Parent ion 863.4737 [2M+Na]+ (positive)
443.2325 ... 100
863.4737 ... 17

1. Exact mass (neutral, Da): 420.2413
2. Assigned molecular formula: C26H32N2O3
3. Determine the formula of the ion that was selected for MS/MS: C52H64N4NaO6+
4. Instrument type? Bruker timsTOF Pro 2
5. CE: 20 eV
6. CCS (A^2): 295.5
